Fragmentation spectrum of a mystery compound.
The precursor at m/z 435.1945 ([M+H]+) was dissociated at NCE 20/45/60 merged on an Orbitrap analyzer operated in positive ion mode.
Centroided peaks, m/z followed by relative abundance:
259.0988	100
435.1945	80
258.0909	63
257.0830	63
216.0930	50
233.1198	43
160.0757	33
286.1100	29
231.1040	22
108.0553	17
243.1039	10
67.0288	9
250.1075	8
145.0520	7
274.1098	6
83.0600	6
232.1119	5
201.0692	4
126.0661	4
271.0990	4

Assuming [M+H]+, subtracting the adduct gives 435.1945 - 1.0073 = 434.1872 Da for the neutral.
Formula: C23H23FN6O2, +1.3 ppm, RDBE 15 (one of 91 candidates at 5 ppm).
Which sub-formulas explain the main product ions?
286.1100 C14H13FN5O+, loss of C9H11NO
274.1098 C13H13FN5O+, loss of C10H11NO
271.0990 C14H12FN4O+, loss of C9H12N2O
257.0830 C13H10FN4O+, loss of C10H14N2O
160.0757 C10H10NO+, loss of C13H14FN5O
Identify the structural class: Azoles / Triazoles
With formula C23H23FN6O2, the structure that explains the spectrum is c1cc(NC(=O)Cn2nc3cc(C)nc(Nc4ccc(F)c(C)c4)n3c2=O)ccc1CC.
